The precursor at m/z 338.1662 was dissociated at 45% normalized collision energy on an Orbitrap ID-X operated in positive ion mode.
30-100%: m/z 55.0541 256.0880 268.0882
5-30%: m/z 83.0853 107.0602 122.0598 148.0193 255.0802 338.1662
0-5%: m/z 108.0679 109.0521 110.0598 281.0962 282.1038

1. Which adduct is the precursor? [M+H]+
2. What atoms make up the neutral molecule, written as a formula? C20H20FN3O
3. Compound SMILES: CC1CCCCN1c1ccc(NC(=O)c2ccc(C#N)cc2F)cc1
